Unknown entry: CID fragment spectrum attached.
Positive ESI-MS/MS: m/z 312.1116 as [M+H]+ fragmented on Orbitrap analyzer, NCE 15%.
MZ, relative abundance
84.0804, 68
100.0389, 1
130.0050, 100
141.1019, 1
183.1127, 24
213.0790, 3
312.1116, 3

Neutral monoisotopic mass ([M+H]+): 312.1116 - 1.0073 = 311.1043 Da
formula_candidates=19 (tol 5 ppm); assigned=C14H18ClN3O3; error=+2.1 ppm; rdbe=7
Taking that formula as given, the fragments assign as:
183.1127 C9H15N2O2+, loss of C5H4ClNO
130.0050 C5H5ClNO+, loss of C9H14N2O2
84.0804 C5H10N+, loss of C9H9ClN2O3; tetrahydropyridinium (piperidine type)
Compound: CC(=O)NCC(=O)N1CCC(Oc2ccncc2Cl)CC1; Formula: C14H18ClN3O3
